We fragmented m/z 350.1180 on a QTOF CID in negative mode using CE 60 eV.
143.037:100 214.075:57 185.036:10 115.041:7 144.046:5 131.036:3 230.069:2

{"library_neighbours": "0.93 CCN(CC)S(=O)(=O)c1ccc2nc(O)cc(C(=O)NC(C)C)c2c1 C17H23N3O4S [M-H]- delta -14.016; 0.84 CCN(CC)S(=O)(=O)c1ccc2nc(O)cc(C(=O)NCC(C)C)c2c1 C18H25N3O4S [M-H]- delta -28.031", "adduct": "[M-H]-", "neutral_mass": "351.1253", "candidate_formulas": "C16H21N3O4S (0.0 ppm), C14H23FNO6P (+1.6 ppm), C13H19F2N3O6 (+3.1 ppm), C13H22ClF4NO3 (+8.1 ppm), C9H21F3N5O4P (-8.7 ppm); 74 CHNOPSFCl formulas within 10 ppm", "formula": "C16H21N3O4S", "fragments": "214.075 C12H10N2O2-, 185.036 C10H5N2O2-, 144.046 C9H6NO-", "smiles": "c1(S(=O)(=O)N(CC)CC)ccc2nc(O)cc(C(=O)NCC)c2c1"}
